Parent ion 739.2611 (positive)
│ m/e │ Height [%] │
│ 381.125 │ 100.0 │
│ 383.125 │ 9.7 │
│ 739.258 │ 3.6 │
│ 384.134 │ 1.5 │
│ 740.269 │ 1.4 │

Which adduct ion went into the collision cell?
[2M+Na]+
Give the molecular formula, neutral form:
C19H22N2O3S
Instrument:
Bruker timsTOF Pro 2
Energy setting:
20 eV
CCS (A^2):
282.6
